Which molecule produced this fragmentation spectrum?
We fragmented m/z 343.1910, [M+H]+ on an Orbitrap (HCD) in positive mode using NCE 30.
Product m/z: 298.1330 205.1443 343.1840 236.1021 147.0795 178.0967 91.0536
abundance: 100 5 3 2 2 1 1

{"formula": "C14H26N6O2S", "smiles": "C(CNS(=O)(=O)N(C)C)Nc1nc(C)cc(N2CCCCC2)n1"}
